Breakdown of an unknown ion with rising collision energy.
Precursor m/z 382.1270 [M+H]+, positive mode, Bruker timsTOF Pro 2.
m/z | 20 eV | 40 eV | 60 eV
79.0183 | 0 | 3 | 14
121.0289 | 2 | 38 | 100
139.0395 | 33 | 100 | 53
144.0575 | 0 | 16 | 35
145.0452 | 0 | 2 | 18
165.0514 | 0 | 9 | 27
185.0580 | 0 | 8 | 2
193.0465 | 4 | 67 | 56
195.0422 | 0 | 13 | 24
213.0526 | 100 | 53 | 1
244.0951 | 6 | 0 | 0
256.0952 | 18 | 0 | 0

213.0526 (C11H8F3O+) rules the low-energy spectrum, and 121.0289 (C7H5O2+) rules the high-energy one.
Q: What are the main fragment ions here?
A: 256.0952 C13H13F3NO+, 213.0526 C11H8F3O+, 195.0422 C11H6F3+, 193.0465 C11H7F2O+, 165.0514 C10H7F2+, 145.0452 C10H6F+, 139.0395 C7H7O3+, 121.0289 C7H5O2+
Q: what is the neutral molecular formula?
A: C19H18F3NO4
Q: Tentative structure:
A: Cc1oc(CN(C)C(=O)C2CC2c2ccccc2C(F)(F)F)cc1C(=O)O
